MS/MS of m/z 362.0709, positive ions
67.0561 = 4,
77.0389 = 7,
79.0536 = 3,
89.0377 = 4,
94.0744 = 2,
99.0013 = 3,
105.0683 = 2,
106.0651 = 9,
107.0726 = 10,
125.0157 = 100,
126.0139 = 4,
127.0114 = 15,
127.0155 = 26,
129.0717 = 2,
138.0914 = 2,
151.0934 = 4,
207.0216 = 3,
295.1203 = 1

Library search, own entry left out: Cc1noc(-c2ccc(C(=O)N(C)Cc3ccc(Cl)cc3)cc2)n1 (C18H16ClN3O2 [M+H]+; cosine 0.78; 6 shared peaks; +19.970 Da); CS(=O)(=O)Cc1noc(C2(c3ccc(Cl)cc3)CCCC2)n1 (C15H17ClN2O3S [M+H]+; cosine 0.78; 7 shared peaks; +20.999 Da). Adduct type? [M+H-CH3OH]+. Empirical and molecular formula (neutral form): C18H20ClN3O3S. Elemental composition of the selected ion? C17H17ClN3O2S+. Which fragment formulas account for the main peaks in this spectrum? 125.0157 C7H6Cl+, 89.0377 C7H5+, 77.0389 C6H5+. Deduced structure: COC(=O)C1(NC(=O)c2cnn(Cc3ccccc3Cl)c2)CCSCC1. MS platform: Bruker timsTOF Pro 2. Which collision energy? 60 eV. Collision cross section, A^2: 186.1.
